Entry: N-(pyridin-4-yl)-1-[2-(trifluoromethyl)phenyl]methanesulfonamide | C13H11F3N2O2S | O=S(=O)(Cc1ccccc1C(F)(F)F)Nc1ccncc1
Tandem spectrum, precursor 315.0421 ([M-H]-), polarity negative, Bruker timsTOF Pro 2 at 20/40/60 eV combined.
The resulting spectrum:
- 91.0302 (67) C5H3N2-;
- 92.0382 (803) C5H4N2-;
- 145.0271 (26) C7H4F3-;
- 156.0001 (378) C5H4N2O2S-;
- 315.0418 (999) C13H10F3N2O2S-
Collision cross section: 160.9
